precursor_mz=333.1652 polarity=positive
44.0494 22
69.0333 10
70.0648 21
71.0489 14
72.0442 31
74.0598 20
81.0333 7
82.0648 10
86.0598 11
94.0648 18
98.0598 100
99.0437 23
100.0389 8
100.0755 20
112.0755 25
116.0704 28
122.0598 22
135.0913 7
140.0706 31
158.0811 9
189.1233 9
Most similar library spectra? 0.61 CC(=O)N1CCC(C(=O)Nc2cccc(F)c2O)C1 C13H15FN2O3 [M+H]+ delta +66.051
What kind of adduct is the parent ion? [M+H]+
Formula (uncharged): C14H24N2O7
Product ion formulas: 140.0706 C7H10NO2+; 98.0598 C5H8NO+; 72.0442 C3H6NO+
Connectivity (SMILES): CNC1C(O)C(NC)C2OC3(O)C(=O)CC(C)OC3OC2C1O
What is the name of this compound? Spectinomycin
Most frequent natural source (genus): Streptomyces
Instrument: Orbitrap ID-X
Energy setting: NCE 45%
